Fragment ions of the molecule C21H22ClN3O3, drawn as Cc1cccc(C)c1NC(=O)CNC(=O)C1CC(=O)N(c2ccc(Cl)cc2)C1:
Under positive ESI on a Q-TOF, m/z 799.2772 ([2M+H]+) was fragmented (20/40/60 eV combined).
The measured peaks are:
(122.097, 84) (C8H12N+)
(140.025, 11)
(261.125, 11)
(400.141, 100) (C21H23ClN3O3+)
Collision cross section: 266.0
